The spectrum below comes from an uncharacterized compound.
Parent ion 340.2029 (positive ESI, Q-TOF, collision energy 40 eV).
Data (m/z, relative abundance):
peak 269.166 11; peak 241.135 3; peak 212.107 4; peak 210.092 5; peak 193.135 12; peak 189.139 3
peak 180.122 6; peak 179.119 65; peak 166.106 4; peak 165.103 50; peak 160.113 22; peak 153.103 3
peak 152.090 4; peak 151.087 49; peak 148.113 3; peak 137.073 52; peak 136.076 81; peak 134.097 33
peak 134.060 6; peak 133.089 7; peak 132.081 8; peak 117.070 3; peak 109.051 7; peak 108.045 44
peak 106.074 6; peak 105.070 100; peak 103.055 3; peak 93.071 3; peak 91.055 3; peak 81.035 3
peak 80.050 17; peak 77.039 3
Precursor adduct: [M+H]+
Candidate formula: C20H25N3O2
Name: 3-benzyl-4-[(6-ethoxypyridin-2-yl)methyl]-1,4-diazepan-2-one
Structure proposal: CCOc1cccc(CN2CCCNC(=O)C2Cc2ccccc2)n1
